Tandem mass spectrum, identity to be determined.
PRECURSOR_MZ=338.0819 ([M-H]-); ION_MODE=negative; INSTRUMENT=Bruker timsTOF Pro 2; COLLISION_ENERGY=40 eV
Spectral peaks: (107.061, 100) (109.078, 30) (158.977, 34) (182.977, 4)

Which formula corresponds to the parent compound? C16H19Cl2N3O. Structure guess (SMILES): N#CC1CCN(C(=O)NCCCc2ccc(Cl)c(Cl)c2)CC1.
